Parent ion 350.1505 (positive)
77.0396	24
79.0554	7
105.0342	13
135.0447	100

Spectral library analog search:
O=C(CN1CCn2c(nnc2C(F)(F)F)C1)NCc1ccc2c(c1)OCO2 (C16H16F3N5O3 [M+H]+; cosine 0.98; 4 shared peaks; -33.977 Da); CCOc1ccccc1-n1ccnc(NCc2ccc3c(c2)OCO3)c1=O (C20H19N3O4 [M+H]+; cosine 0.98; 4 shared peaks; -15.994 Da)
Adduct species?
[M+H]+
Q: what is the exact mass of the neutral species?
349.1426
Possible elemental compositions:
C20H19N3O3 (+1.7 ppm), C18H21F2N3S (+2.3 ppm), C9H21F2N5O7 (+6.6 ppm), C18H18F3N3O (+8.7 ppm), C17H20F5NO (-9.4 ppm); 66 CHNOPSFCl formulas within 10 ppm
What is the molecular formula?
C20H19N3O3
Formula, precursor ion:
C20H20N3O3+
Sum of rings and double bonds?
13
What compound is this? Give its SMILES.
c1ccn(C(C)C(=O)N(Cc2ccc3c(c2)OCO3)c2ccccc2)n1
Instrument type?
Bruker timsTOF Pro 2
Energy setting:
60 eV
CCS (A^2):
182.1
